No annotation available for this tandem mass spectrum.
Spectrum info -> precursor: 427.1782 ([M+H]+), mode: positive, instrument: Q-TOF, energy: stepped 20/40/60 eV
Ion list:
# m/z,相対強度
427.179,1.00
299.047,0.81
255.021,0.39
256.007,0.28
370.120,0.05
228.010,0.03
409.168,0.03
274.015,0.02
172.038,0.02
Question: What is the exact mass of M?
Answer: 426.1701
Question: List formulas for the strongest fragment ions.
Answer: 370.120 C17H19F3N3OS+, 299.047 C13H10F3N2OS+, 255.021 C11H6F3N2S+, 228.010 C10H5F3NS+
Question: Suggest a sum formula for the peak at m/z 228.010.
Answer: C10H5F3NS+
Question: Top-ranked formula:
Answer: C20H25F3N4OS
Question: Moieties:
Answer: amide; tertiary amine; benzene ring; piperazine; thiazole; trifluoromethyl
Question: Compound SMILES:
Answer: CN1CCN(CCNC(=O)c2csc(-c3cccc(C(F)(F)F)c3)n2)CC1(C)C
